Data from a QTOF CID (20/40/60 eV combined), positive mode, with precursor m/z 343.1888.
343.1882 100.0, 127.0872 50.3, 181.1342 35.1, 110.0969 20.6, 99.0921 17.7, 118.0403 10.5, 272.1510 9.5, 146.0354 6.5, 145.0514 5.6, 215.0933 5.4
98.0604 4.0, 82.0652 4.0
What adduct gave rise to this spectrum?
[M+H]+
What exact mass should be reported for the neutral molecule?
342.1804
Formula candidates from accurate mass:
C9H24ClFN10O (+2.4 ppm), C17H22N6O2 (+3.2 ppm), C12H20F2N10 (-7.4 ppm); 45 CHNOPSFCl formulas within 10 ppm
Identify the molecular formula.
C17H22N6O2
Main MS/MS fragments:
272.1510 C14H18N5O+, 181.1342 C10H17N2O+, 146.0354 C7H4N3O+, 145.0514 C7H5N4+, 127.0872 C6H11N2O+, 118.0403 C6H4N3+, 110.0969 C7H12N+, 99.0921 C5H11N2+
Please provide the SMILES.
CN1CCC(N2CCC(NC(=O)c3ccc4nc[nH]c4n3)CC2)C1=O
Assigned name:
N-[1-(1-methyl-2-oxopyrrolidin-3-yl)piperidin-4-yl]-3H-imidazo[4,5-b]pyridine-5-carboxamide
